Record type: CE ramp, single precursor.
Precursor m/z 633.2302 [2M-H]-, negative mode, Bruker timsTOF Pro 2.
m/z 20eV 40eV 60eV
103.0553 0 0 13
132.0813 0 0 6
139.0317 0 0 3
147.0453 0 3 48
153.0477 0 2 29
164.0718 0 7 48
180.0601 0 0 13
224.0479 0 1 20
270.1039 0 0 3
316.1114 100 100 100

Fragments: 316.1114 C18H19ClNO2-; 224.0479 C11H11ClNO2-; 180.0601 C10H11ClN-; 164.0718 C9H10NO2-; 153.0477 C9H10Cl-; 147.0453 C9H7O2-; 103.0553 C8H7-
Formula: C18H20ClNO2
Smiles: Cc1cc(Cl)cc(C)c1CNC(Cc1ccccc1)C(=O)O
Name: (2R)-2-{[(4-chloro-2,6-dimethylphenyl)methyl]amino}-3-phenylpropanoic acid
